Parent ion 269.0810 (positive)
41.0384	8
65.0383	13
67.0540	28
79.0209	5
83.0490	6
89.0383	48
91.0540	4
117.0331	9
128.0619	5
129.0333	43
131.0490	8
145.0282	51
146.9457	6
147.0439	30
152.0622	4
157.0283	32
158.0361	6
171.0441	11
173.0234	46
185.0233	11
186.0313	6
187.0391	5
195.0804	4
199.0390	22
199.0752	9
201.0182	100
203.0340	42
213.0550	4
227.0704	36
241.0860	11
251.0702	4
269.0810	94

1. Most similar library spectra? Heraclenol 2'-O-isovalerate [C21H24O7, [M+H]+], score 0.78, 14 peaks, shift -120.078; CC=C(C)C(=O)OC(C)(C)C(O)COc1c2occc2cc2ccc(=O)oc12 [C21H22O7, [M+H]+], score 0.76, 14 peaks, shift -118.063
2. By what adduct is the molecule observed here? [M+H-H2O]+
3. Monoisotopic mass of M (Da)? 286.0841
4. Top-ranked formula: C16H14O5
5. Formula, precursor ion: C16H13O4+
6. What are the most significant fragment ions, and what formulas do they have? 227.0704 C14H11O3+, 203.0340 C11H7O4+, 201.0182 C11H5O4+, 173.0234 C10H5O3+, 157.0283 C10H5O2+
7. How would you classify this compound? Coumarins and derivatives / Furanocoumarins
8. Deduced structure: C(Oc1c2occc2cc2ccc(=O)oc12)C1OC1(C)C
9. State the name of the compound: Heraclenin
10. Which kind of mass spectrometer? Orbitrap ID-X
11. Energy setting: NCE 20/30/60 merged
